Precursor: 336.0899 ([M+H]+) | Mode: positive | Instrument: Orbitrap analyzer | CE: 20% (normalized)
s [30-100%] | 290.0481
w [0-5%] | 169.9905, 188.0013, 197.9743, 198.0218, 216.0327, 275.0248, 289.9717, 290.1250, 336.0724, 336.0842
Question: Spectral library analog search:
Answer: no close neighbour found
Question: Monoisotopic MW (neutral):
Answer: 335.0827
Question: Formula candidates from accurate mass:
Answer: C16H17NO5S (-0.4 ppm), C14H11F2N5O3 (-1.1 ppm), C13H15F2NO7 (+2.9 ppm), C17H18FNOS2 (+3.7 ppm); 41 CHNOPSFCl formulas within 5 ppm
Question: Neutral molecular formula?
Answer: C16H17NO5S
Question: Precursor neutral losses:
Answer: C2H6O (ethanol) to 290.0481
Question: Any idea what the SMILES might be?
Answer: CCOC(=O)c1nc(C)sc1C(=O)c1ccc(OC)c(OC)c1
